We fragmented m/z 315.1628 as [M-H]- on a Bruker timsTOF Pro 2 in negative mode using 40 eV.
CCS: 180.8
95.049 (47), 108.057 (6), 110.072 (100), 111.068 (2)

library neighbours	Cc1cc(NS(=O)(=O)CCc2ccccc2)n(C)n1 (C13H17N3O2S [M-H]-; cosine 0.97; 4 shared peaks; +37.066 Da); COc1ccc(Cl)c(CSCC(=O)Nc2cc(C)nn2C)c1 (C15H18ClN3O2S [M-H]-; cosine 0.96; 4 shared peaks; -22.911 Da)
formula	C17H21FN4O
fragments	110.072 C5H8N3-, 108.057 C5H6N3-, 95.049 C6H7O-
smiles	Cc1cc(NC(=O)N2CCCC2Cc2ccc(F)cc2)n(C)n1
name	N-(1,3-dimethyl-1H-pyrazol-5-yl)-2-[(4-fluorophenyl)methyl]pyrrolidine-1-carboxamide
